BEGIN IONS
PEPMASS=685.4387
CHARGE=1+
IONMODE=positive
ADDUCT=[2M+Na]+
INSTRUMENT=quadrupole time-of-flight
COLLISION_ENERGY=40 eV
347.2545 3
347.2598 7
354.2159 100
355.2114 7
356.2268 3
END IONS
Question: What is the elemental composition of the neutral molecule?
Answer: C19H29N3O2
Question: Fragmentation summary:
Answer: 354.2159 C19H29N3NaO2+
